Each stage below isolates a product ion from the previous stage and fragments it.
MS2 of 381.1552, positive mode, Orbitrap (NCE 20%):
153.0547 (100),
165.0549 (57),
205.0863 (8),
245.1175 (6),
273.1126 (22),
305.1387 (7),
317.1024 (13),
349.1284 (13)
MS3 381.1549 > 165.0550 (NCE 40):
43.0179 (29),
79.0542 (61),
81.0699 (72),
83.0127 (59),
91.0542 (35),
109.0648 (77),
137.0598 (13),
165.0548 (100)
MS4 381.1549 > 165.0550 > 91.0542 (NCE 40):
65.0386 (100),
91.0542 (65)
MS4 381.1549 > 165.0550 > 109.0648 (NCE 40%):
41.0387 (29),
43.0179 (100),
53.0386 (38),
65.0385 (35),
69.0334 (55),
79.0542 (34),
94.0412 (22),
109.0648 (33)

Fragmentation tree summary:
C19H25O8+ -(C10H16O5)-> C9H9O3+ -(C2H2O3)-> C7H7+
C19H25O8+ -(C10H16O5)-> C9H9O3+ -(C2O2)-> C7H9O+
1. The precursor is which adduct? [M+H]+
2. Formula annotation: C19H24O8
3. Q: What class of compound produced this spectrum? Benzene and substituted derivatives / Benzoic acids and derivatives
4. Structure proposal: OC1C(=O)C(C)=C(Oc2cc(C)c(C(=O)OC)c(O)c2C)C(O)C1(C)OC
